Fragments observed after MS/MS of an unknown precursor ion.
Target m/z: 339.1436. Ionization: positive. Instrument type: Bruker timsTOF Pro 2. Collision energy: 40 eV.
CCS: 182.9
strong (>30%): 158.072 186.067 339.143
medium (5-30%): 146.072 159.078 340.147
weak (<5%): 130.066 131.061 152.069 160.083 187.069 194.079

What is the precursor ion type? [M+H]+. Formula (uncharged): C16H17F3N4O. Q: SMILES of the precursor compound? O=C(Cn1nccc1-c1ccncc1)N1CCCC(C(F)(F)F)C1.
